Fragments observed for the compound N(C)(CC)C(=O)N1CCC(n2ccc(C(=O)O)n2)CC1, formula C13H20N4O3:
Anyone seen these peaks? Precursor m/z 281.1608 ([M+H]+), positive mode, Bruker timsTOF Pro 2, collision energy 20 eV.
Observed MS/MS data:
mz <- c(84.0817, 86.0612, 110.0610, 169.1342, 178.0982, 204.0776, 222.0883, 281.1615)
intensity <- c(2.6, 17.0, 6.8, 7.7, 37.2, 11.6, 100.0, 18.0)
label <- c("C5H10N+", "C4H8NO+", "C6H8NO+", "C9H17N2O+", "C9H12N3O+", "C10H10N3O2+", "C10H12N3O3+", "C13H21N4O3+")
